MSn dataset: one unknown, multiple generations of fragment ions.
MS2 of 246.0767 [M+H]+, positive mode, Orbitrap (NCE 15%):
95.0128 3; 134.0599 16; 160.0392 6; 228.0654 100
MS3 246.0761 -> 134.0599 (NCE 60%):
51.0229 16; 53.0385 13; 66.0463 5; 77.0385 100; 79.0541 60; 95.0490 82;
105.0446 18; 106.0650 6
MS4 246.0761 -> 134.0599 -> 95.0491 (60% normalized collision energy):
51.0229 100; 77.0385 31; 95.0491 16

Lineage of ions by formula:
C13H12NO4+ -(C5H4O3)-> C8H8NO+ -(C2HN)-> C6H7O+
1. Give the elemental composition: C13H11NO4
2. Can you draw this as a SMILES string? Cc1cccc(C(=O)O)c1NC(=O)c1ccco1
3. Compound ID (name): 2-(furan-2-amido)-3-methylbenzoic acid
